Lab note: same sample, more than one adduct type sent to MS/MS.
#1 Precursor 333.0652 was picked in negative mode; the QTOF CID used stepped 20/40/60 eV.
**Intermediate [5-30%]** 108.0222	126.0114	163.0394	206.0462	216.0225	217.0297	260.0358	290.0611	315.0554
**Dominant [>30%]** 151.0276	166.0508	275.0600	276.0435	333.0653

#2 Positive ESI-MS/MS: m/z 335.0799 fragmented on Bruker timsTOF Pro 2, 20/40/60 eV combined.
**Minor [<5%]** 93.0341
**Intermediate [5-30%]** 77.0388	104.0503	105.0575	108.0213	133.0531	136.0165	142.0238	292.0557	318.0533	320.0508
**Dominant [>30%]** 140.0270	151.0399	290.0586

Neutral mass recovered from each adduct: 334.0725 from 333.0652 as [M-H]-; 334.0726 from 335.0799 as [M+H]+.
FORMULA	C16H15ClN2O4
FRAGMENTS	from the [M-H]- precursor, 315.0554 C16H12ClN2O3-, 276.0435 C14H11ClNO3-, 275.0600 C14H12ClN2O2-, 166.0508 C8H8NO3-, 126.0114 C6H5ClN-
SMILES	COc1cccc(C(N)=O)c1OCC(=O)Nc1cccc(Cl)c1
NAME	2-{[(3-chlorophenyl)carbamoyl]methoxy}-3-methoxybenzamide
